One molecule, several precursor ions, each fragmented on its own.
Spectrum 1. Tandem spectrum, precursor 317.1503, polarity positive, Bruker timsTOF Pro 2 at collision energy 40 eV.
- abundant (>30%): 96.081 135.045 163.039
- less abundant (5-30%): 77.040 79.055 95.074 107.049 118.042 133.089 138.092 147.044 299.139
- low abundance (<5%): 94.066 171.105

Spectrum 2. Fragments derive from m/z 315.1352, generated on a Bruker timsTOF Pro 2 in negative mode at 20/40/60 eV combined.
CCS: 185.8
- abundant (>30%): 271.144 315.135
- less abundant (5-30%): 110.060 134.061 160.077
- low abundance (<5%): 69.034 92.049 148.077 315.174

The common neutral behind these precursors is 316.1430 from 317.1503 as [M+H]+, 316.1425 from 315.1352 as [M-H]-.
State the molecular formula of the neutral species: C17H20N2O4. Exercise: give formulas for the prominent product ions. from the [M-H]- precursor, 271.144 C16H19N2O2-, 160.077 C10H10NO-, 148.077 C9H10NO-, 134.061 C8H8NO-, 110.060 C6H8NO-. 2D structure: Cc1cc(C(=O)O)cc(C(=O)NC(C)Cc2c(C)noc2C)c1.
